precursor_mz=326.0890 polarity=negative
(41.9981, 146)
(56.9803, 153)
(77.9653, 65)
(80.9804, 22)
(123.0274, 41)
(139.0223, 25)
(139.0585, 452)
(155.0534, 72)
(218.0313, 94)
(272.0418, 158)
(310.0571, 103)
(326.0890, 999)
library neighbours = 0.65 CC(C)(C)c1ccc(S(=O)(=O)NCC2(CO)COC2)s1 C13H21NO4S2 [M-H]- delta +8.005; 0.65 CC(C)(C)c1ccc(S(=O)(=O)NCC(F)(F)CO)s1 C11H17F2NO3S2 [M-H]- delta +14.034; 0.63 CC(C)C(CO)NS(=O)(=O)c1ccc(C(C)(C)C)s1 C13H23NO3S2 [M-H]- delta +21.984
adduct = [M-H]-
neutral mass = 327.0963
formula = C15H21NO3S2
fragments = 272.0418 C11H14NO3S2-, 139.0585 C8H11S-, 41.9981 CNO-
smiles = CC(C)(C)c1ccc(S(=O)(=O)NC(=O)C2CC=CCC2)s1
instrument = Orbitrap ID-X, MSn scans merged into one pseudo-MS2
collision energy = NCE 20/40/60 merged
